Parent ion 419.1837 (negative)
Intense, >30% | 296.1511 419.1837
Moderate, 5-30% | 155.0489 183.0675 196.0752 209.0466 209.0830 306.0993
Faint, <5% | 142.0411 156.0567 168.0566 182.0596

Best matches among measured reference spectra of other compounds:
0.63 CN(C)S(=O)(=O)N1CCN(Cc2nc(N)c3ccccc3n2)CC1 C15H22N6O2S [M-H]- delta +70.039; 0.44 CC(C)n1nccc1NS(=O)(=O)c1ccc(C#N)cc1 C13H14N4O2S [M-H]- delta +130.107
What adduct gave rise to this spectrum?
[M-H]-
Monoisotopic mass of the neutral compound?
420.1910
Which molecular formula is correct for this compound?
C22H24N6O3
Major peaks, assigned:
306.0993 C16H12N5O2-; 296.1511 C16H18N5O-; 209.0830 C12H9N4-; 209.0466 C11H5N4O-; 196.0752 C11H8N4-; 183.0675 C10H7N4-; 182.0596 C10H6N4-; 168.0566 C10H6N3-
How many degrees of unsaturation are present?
14
In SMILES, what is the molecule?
Nc1c(C(=O)NCc2ccco2)c2nc3ccccc3nc2n1CCN1CCOCC1
Instrument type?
Orbitrap ID-X, MSn scans merged into one pseudo-MS2
Energy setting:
NCE 20/40/45/60 merged
